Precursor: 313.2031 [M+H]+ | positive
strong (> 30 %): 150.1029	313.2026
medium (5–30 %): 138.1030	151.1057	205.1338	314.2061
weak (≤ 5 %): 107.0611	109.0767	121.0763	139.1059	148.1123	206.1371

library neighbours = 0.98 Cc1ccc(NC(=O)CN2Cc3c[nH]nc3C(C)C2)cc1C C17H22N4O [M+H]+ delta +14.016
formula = C18H24N4O
groups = amide, tertiary amine, benzene ring, pyrazole
smiles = Cc1cc(C)c(NC(=O)CN2Cc3c[nH]nc3C(C)C2)c(C)c1
instrument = Bruker timsTOF Pro 2
collision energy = 20 eV
ccs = 181.8
